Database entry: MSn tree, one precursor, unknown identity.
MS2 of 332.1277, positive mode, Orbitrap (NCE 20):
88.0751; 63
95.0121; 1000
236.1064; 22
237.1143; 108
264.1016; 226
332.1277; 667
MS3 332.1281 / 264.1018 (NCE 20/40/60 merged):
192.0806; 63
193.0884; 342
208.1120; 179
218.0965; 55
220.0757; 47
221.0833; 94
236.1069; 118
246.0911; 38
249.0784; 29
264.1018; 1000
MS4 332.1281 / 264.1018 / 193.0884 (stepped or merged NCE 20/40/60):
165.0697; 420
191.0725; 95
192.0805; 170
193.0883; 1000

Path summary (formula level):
C21H18NO3+, minus C4H4O gives C17H14NO2+, minus C3H3O2 gives C14H11N+
Which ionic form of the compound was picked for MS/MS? [M+H-H2O]+. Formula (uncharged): C21H19NO4. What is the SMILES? Cc1ccc(C(=O)C(C)Oc2cccc(NC(=O)c3ccco3)c2)cc1. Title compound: N-{3-[1-methyl-2-(4-methylphenyl)-2-oxoethoxy]phenyl}-2-furamide.
